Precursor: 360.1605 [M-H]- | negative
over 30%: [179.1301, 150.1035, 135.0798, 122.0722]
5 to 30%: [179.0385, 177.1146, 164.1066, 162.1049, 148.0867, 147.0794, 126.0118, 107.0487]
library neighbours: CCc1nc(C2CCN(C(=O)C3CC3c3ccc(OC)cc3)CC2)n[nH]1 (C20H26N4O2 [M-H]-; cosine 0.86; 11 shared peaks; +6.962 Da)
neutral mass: 361.1669
formula: C18H24ClN5O
smiles: CCNc1ccc(Cl)cc1C(=O)N1CCC(c2n[nH]c(CC)n2)CC1
instrument: Bruker timsTOF Pro 2
collision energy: 60 eV
ccs: 188.2
